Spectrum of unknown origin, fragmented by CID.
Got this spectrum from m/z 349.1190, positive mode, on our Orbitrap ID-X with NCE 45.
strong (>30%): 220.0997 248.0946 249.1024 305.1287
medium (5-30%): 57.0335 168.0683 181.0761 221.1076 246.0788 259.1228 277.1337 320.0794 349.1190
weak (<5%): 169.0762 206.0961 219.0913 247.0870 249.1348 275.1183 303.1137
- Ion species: [M+H]+
- Theoretical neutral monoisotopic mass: 348.1110
- Fragment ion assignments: 305.1287 C19H17N2O2+; 249.1024 C16H13N2O+; 248.0946 C16H12N2O+
- Write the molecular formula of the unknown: C20H16N2O4
- What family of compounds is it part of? Alkaloids and derivatives / Camptothecins
- What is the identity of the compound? camptothecin
- Proposed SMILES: CCC1(O)C(=O)OCc2c1cc1n(c2=O)Cc2cc3ccccc3nc2-1
- Which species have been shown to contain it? Camptotheca acuminata, Nothapodytes nimmoniana, among others
